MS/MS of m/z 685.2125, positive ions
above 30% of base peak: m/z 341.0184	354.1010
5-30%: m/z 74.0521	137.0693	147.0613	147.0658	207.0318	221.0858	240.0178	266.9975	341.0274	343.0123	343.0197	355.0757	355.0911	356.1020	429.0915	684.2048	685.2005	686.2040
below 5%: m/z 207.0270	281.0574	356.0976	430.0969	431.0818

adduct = [2M+Na]+
formula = C15H17N5O2S
smiles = C1CC(C(N)=O)CN1C(=O)Nc1nnc(Cc2ccccc2)s1
instrument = Bruker timsTOF Pro 2
collision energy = stepped 20/40/60 eV
ccs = 240.7
